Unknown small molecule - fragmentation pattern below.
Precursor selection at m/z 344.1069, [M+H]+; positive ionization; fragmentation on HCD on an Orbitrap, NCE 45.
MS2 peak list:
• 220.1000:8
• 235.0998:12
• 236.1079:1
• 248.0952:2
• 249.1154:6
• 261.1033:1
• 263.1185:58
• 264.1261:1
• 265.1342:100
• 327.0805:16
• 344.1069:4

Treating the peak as [M+H]+ leaves a neutral of 344.1069 - 1.0073 = 343.0996 Da.
Within 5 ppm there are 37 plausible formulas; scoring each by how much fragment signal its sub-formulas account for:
C9H19ClFN7O2S +0.8 ppm, 96%
C17H17N3O3S +1.6 ppm, 100%
C9H18F5N3O3S +2.1 ppm, 100%
C13H16F2N5O2P -3.9 ppm, 92%
Rather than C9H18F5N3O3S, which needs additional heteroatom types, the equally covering C17H17N3O3S is selected (+1.6 ppm, RDBE 11).
Proposed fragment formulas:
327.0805 C17H15N2O3S+, loss of ammonia (H3N)
265.1342 C17H17N2O+, loss of HNO2S
263.1185 C17H15N2O+, loss of H3NO2S
249.1154 C17H15NO+, loss of H3N2O2S
235.0998 C16H13NO+, loss of CH5N2O2S
Possible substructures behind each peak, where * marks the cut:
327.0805 *S(=O)(=O)NCc1ccc(-c2ccnc3cc(OC)ccc23)cc1
265.1342 *NCc1ccc(-c2ccnc3cc(OC)ccc23)cc1
263.1185 *NCc1ccc(-c2ccnc3cc(OC)ccc23)cc1
249.1154 *Cc1ccc(-c2ccnc3cc(OC)ccc23)cc1
The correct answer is Enpp-1-IN-1, C17H17N3O3S, SMILES COc1ccc2c(-c3ccc(CNS(N)(=O)=O)cc3)ccnc2c1.
